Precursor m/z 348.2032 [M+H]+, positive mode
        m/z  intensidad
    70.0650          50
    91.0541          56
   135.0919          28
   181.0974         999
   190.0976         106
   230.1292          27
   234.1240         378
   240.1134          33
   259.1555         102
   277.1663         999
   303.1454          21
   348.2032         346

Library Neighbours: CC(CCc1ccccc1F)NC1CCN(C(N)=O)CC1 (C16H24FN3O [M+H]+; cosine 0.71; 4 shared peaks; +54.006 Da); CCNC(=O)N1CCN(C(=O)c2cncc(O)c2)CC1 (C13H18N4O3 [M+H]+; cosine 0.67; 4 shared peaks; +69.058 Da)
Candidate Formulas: C9H27ClFN9O2 (-0.3 ppm), C17H25N5O3 (+0.5 ppm), C16H29NO7 (+4.4 ppm); 14 CHNOPSFCl formulas within 5 ppm
Formula: C17H25N5O3
Smiles: CCNC(=O)N1CCN(C(=O)c2cc(N3CCOCC3)ccn2)CC1
Instrument: Orbitrap ID-X
Collision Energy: merged NCE 20/30/60
